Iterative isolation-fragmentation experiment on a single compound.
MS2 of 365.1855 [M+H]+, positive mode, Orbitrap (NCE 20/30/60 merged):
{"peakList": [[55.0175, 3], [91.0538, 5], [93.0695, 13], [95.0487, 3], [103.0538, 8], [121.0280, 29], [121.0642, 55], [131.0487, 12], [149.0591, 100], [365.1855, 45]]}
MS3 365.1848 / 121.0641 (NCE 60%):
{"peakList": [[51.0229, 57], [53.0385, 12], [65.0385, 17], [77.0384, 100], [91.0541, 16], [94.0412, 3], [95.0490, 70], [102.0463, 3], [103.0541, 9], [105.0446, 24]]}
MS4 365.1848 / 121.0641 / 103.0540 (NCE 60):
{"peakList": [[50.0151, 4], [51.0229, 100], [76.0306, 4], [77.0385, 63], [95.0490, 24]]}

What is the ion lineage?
C22H25N2O3+, minus C14H16N2O2 gives C8H9O+, minus H2O gives C8H7+
Formula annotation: C22H24N2O3. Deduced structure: CCOc1ccccc1C(=O)Nc1ccc2c(c1)CCCN2C(=O)C1CC1.
